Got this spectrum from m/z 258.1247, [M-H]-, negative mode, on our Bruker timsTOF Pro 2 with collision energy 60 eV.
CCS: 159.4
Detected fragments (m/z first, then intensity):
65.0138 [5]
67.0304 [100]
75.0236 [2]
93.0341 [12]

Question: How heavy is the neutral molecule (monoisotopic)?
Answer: 259.1321
Question: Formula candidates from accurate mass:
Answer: C14H17N3O2 (-0.4 ppm), C6H19ClFN7O (-1.5 ppm), C13H22ClNO2 (-7.4 ppm), C10H13N9 (+10.0 ppm); 14 CHNOPSFCl formulas within 10 ppm
Question: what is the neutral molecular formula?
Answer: C14H17N3O2
Question: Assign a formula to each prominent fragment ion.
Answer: 93.0341 C6H5O-, 67.0304 C3H3N2-, 65.0138 C3HN2-
Question: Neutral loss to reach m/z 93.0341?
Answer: C8H11N3O
Question: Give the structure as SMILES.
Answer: O=C(CCn1cccn1)NCCc1ccc(O)cc1
